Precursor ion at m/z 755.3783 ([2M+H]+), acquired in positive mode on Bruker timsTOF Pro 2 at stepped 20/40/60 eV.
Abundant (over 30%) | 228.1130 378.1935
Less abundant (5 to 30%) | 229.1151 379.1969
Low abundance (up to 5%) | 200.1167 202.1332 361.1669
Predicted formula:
C21H23N5O2
Give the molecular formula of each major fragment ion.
378.1935 C21H24N5O2+, 228.1130 C13H14N3O+, 202.1332 C12H16N3+
Common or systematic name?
4-(1H-1,3-benzodiazol-2-yl)-N-[(4-carbamoylphenyl)methyl]piperidine-1-carboxamide
SMILES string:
NC(=O)c1ccc(CNC(=O)N2CCC(c3nc4ccccc4[nH]3)CC2)cc1
